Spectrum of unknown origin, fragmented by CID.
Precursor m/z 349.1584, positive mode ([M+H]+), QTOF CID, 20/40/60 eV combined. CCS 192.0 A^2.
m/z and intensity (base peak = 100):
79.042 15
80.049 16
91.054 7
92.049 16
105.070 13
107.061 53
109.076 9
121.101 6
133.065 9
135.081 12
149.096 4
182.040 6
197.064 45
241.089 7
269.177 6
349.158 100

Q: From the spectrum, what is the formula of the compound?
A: C18H24N2O3S
Q: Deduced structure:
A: CCOc1cc(C)c(C(C)C)cc1S(=O)(=O)NCc1cccnc1
